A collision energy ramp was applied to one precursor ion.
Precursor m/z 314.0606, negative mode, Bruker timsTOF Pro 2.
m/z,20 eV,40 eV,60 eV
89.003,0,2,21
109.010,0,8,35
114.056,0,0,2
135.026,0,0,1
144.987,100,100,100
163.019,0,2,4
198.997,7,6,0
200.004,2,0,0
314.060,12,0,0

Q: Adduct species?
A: [M-H]-
Q: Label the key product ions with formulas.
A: 144.987 C6H3ClFO-, 109.010 C6H2FO-, 89.003 C6HO-
Q: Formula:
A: C14H15ClFNO4
Q: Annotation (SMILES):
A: N1(C(=O)C(C)Oc2ccc(F)cc2Cl)CCCC1C(=O)O
